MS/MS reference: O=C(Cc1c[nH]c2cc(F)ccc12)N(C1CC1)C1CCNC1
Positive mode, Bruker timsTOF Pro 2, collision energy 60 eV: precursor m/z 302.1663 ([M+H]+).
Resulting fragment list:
Peak m/z: 148.057,101.039,128.050,146.041,68.050,121.046,70.066,75.023
abundance: 100,17,16,6,5,5,4,3
